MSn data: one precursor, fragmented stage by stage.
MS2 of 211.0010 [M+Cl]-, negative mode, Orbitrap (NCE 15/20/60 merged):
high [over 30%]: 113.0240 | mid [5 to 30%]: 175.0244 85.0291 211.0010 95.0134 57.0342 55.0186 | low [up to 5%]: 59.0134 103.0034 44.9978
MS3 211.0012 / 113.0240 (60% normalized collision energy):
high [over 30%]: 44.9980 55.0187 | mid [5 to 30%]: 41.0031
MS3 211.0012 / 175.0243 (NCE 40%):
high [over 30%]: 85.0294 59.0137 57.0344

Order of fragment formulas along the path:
C6H8ClO6-, minus CH3ClO3 gives C5H5O3-
C6H8ClO6-, minus ClH gives C6H7O6-
Formula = C6H8O6
Np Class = Carbohydrates > Saccharides > Monosaccharides
Name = D-Glucurono-3,6-lactone
Smiles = O=CC(O)C1OC(=O)C(O)C1O
Reported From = Homo sapiens
